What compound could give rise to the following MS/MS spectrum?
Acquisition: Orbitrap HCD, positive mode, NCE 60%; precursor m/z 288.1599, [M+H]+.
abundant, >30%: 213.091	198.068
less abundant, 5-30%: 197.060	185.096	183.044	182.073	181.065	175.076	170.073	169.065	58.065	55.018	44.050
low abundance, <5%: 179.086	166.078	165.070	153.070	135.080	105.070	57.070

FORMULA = C17H21NO3
GROUPS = alcohol, methoxy, tertiary amine, benzene ring
SMILES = COc1ccc2c3c1OC1CC(O)C=CC31CCN(C)C2
NAME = galanthamine
